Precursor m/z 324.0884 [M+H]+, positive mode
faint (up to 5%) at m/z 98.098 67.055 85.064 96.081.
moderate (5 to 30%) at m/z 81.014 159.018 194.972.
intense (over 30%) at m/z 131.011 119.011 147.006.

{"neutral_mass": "323.0803", "formula": "C13H16F3NO3S", "smiles": "CCN(CC1CCOC1)S(=O)(=O)c1cc(F)c(F)cc1F", "name": "N-ethyl-2,4,5-trifluoro-N-[(oxolan-3-yl)methyl]benzene-1-sulfonamide", "instrument": "Bruker timsTOF Pro 2", "collision_energy": "60 eV", "ccs": "159.2"}
